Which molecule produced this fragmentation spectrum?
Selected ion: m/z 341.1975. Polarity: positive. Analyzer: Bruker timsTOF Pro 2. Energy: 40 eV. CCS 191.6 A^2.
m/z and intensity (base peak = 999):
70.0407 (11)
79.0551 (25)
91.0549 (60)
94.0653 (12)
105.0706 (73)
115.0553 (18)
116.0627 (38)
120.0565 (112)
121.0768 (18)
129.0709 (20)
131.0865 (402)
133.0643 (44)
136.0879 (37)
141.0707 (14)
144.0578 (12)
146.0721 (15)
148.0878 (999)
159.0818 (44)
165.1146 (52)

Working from [M+H]+: M = 341.1975 - 1.0073 = 340.1902 Da.
38 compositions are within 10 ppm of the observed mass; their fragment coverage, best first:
C19H24N4O2 +0.9 ppm, 100%
C12H24N10S -1.1 ppm, 100%
C17H23F3N4 +8.1 ppm, 100%
C15H20N10 +8.8 ppm, 100%
C14H22F2N8 -9.8 ppm, 100%
The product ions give C19H24N4O2 and C15H20N10 the same support; formula: C19H24N4O2 (+0.9 ppm, RDBE 10).
Peak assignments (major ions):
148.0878 C8H10N3+, loss of C11H15NO2
131.0865 C10H11+, loss of C9H14N4O2
120.0565 C6H6N3+, loss of C13H19NO2
105.0706 C8H9+, loss of C11H16N4O2
91.0549 C7H7+, loss of C12H18N4O2; benzyl/tropylium
Which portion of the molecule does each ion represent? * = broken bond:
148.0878 *CC1CC(c2nnc[nH]2)CC1*
131.0865 *CC=Cc1ccc(C)cc1
105.0706 *C=Cc1ccc(*)cc1
91.0549 *c1ccc(C)cc1
Match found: C19H24N4O2 / Cc1ccc(C=CCC(=O)NCC2CC(c3nnc[nH]3)CC2O)cc1
Stereo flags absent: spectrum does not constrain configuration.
